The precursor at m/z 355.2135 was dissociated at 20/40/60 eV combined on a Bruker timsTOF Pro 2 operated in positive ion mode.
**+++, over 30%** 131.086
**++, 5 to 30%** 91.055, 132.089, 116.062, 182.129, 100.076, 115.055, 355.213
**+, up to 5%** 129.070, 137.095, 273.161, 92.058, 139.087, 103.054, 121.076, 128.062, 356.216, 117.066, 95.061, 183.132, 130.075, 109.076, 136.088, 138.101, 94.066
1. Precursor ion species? [M+H]+
2. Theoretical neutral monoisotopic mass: 354.2056
3. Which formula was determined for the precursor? C20H27N4O2+
4. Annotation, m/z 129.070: C10H9+
5. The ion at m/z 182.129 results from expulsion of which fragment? C11H11NO
6. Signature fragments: 100.076 = methylene-morpholinium, 91.055 = benzyl/tropylium
7. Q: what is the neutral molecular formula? C20H26N4O2
8. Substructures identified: urea; benzene ring; morpholine; pyrazole
9. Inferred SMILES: Cn1cc(C2(C)CN(C(=O)NCc3ccc(C4CC4)cc3)CCO2)cn1
